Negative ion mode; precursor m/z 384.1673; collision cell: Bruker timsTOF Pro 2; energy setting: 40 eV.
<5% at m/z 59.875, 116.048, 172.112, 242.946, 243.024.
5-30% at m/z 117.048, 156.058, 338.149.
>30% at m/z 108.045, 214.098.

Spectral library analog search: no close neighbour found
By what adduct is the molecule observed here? [M+HCOO]-
What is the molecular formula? C18H21N5O2
Peak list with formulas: 214.098 C12H12N3O-, 156.058 C9H6N3-, 108.045 C6H6NO-
Precursor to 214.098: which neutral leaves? C7H10N2O3
Which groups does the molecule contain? alcohol; nitrile; pyridine; piperidine
Resolved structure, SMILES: Cc1cc(N2CCCC(O)(Cc3nc(C4CC4)no3)C2)c(C#N)cn1
